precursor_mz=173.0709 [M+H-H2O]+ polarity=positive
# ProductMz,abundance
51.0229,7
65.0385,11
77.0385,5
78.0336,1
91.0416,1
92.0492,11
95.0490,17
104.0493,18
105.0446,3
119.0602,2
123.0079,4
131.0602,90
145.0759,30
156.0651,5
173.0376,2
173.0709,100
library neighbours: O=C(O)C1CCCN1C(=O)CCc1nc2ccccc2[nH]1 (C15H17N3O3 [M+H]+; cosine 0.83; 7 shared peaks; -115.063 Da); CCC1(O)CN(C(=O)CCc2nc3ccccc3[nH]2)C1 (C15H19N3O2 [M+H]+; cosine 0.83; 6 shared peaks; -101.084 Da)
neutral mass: 190.0742
formula: C10H10N2O2
class: Organoheterocyclic compounds > Benzimidazoles
smiles: O=C(O)CCc1nc2ccccc2[nH]1
name: Procodazole
instrument: Orbitrap ID-X, MSn scans merged into one pseudo-MS2
collision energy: merged NCE 20/40/45/60
